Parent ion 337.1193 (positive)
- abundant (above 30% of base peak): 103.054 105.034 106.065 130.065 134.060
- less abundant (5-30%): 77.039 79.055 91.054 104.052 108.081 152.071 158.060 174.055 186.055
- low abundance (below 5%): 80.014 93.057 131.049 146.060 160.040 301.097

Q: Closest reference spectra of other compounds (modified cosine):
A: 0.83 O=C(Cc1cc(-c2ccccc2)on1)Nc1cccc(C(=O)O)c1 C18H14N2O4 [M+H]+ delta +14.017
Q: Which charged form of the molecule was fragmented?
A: [M+H]+
Q: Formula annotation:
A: C19H16N2O4
Q: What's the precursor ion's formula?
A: C19H17N2O4+
Q: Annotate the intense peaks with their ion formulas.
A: 130.065 C9H8N+, 106.065 C7H8N+, 105.034 C7H5O+
Q: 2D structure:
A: c1cccc(-c2cc(CC(=O)Nc3cccc(C(=O)O)c3C)no2)c1
Q: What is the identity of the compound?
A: 2-methyl-3-[2-(5-phenyl-1,2-oxazol-3-yl)acetamido]benzoic acid
Q: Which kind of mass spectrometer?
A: Bruker timsTOF Pro 2
Q: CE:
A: 40 eV
Q: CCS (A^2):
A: 185.3
